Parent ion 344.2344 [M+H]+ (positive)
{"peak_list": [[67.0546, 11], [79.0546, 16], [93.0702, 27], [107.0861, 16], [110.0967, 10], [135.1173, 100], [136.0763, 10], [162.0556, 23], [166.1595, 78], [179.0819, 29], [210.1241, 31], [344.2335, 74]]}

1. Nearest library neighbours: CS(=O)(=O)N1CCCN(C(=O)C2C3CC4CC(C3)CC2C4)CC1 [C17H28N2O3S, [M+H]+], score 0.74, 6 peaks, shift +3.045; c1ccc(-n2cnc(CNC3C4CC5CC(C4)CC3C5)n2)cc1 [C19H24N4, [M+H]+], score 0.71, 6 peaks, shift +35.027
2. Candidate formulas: C10H30FN9OS (-2.0 ppm), C20H29N3O2 (+3.3 ppm), C15H27F2N7 (-7.2 ppm), C25H29N (-8.4 ppm); 19 CHNOPSFCl formulas within 10 ppm
3. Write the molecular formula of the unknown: C20H29N3O2
4. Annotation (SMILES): C1(N(C)C(=O)c2[nH]c(C)c(C(N)=O)c2CC)C2CC3CC(C2)CC1C3
5. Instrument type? Bruker timsTOF Pro 2
6. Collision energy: stepped 20/40/60 eV
7. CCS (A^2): 187.7
